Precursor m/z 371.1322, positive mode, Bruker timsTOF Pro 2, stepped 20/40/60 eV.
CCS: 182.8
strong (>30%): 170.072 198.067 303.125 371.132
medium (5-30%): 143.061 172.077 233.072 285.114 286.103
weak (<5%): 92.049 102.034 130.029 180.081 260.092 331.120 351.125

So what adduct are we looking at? [M+H]+. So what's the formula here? C19H16F2N4O2. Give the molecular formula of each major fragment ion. 351.125 C19H16FN4O2+, 331.120 C19H15N4O2+, 303.125 C18H15N4O+, 285.114 C18H13N4+, 180.081 C13H10N+, 130.029 C8H4NO+, 102.034 C7H4N+, 92.049 C6H6N+. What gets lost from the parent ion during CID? FH (hydrogen fluoride) to 351.125. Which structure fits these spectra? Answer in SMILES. O=C(Nc1ccc(C)c(OC(F)F)c1)c1cccc(Nc2ncccn2)c1. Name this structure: N-[3-(difluoromethoxy)-4-methylphenyl]-3-[(pyrimidin-2-yl)amino]benzamide.
